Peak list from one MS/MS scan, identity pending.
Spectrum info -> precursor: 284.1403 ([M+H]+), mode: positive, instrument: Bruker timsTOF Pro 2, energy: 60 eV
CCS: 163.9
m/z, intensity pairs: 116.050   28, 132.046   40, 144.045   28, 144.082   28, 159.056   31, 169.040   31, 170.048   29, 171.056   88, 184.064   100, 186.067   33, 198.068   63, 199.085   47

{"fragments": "198.068 C11H8N3O+, 186.067 C10H8N3O+, 171.056 C10H7N2O+, 170.048 C10H6N2O+, 169.040 C10H5N2O+", "formula": "C16H17N3O2", "rdbe": "10", "groups": "aniline nitrogen; benzene ring; morpholine; furan; pyrimidine", "smiles": "CC1CN(c2ncnc3c2oc2ccccc23)CC(C)O1"}
